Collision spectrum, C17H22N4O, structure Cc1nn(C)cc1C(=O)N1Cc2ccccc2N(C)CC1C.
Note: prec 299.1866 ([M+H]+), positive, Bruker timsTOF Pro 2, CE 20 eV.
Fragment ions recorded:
tall: 123.0561, 180.1140
medium: 160.1129, 299.1878
short: 203.1183
CCS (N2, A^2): 168.1
